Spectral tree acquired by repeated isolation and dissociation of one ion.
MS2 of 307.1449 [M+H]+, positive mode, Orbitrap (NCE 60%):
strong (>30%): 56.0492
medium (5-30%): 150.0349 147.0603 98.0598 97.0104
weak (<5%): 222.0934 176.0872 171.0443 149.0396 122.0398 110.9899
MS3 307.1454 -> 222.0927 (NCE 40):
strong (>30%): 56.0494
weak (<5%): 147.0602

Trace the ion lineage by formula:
C16H20FN2O3+ -(C4H7NO)-> C12H13FNO2+
- Determine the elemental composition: C16H19FN2O3
- Candidate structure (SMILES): CC1=C(C(=O)OC(C)C)C(c2ccccc2F)NC(=O)N1C
